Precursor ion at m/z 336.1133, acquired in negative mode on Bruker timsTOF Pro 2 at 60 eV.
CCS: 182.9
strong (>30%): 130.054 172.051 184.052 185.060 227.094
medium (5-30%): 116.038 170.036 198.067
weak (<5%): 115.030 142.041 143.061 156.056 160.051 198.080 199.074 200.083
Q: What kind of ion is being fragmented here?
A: [M-H]-
Q: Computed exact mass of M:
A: 337.1209
Q: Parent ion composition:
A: C14H18N5O3S-
Q: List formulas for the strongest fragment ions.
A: 227.094 C12H11N4O-; 184.052 C10H6N3O-; 116.038 C7H4N2-
Q: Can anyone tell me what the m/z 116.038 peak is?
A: C7H4N2-
Q: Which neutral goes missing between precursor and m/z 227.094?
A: C2H7NO2S
Q: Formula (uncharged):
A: C14H19N5O3S
Q: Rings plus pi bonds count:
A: 8
Q: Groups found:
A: amide; sulfonamide; benzene ring; piperazine; imidazole
Q: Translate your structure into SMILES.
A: CN(C)S(=O)(=O)N1CCN(C(=O)c2ccc3[nH]cnc3c2)CC1
